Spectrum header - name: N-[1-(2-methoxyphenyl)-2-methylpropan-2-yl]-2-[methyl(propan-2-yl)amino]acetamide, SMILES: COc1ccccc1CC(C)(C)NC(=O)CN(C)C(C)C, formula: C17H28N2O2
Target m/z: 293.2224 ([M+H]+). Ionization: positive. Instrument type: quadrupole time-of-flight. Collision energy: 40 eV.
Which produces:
strong (>30%): 121.066 91.055 86.097
medium (5-30%): 135.081 93.071 89.072
weak (<5%): 163.113 131.119 105.071
CCS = 174.0
